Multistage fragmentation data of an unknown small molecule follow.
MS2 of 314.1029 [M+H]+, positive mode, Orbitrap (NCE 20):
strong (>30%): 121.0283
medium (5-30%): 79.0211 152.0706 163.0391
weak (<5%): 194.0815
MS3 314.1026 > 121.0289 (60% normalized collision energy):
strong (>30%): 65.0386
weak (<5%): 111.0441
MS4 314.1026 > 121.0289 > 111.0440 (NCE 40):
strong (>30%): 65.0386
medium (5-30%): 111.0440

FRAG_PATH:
C17H16NO5+ -(C10H11NO3)-> C7H5O2+
Molecular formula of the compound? C17H15NO5. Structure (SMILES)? CC(=O)Nc1ccc(OC2(C)OC(=O)c3ccccc3O2)cc1. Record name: Parcetasal.
